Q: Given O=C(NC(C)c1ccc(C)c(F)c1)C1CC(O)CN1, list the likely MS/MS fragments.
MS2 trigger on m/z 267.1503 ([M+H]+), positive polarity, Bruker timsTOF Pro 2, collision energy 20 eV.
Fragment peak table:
86.0602=42 [C4H8NO+]; 117.0701=3 [C9H9+]; 131.0818=31 [C5H11N2O2+]; 137.0764=100 [C9H10F+]; 267.1506=10 [C14H20FN2O2+].
